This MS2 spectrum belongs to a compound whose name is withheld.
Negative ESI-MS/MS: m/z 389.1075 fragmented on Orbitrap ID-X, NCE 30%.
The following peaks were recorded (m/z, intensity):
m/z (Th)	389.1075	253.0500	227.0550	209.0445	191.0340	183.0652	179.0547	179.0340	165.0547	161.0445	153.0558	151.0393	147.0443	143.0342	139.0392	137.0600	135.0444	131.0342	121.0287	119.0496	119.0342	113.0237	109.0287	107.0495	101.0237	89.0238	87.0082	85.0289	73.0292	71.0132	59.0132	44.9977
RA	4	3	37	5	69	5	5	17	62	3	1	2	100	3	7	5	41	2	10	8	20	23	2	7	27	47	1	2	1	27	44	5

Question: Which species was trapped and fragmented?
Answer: [M-H]-
Question: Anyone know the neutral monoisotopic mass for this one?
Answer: 390.1162
Question: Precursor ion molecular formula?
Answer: C16H21O11-
Question: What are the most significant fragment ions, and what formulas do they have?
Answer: 227.0550 C10H11O6-, 191.0340 C10H7O4-, 165.0547 C9H9O3-, 147.0443 C9H7O2-, 135.0444 C8H7O2-, 89.0238 C3H5O3-, 71.0132 C3H3O2-, 59.0132 C2H3O2-
Question: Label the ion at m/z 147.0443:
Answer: C9H7O2-
Question: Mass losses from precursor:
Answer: C6H10O5 (an anhydrohexose) to 227.0550
Question: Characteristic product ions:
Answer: 113.0237 = hexuronic-acid or hexose ring fragment, 59.0132 = acetate or sugar cross-ring ion
Question: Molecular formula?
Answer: C16H22O11
Question: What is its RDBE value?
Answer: 6
Question: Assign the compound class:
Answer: Prenol lipids
Question: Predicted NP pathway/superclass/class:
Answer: Terpenoids; Monoterpenoids
Question: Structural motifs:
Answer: carboxylic acid; alcohol; glycoside
Question: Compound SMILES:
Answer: O=C(O)C1=COC(OC2OC(CO)C(O)C(O)C2O)C2C1C=CC2(O)CO
Question: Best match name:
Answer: Monotropein
